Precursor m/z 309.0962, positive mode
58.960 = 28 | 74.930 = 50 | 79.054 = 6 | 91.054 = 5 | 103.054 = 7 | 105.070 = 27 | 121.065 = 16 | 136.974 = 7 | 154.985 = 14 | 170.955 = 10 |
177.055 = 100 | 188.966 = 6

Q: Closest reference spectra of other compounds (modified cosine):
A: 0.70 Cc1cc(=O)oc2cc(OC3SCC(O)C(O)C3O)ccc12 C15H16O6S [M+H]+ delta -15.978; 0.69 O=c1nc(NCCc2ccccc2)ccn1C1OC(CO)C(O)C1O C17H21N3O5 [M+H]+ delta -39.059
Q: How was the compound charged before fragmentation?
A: [M+H]+
Q: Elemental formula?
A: C15H16O7
Q: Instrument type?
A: Orbitrap ID-X
Q: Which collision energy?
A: 60% (normalized)
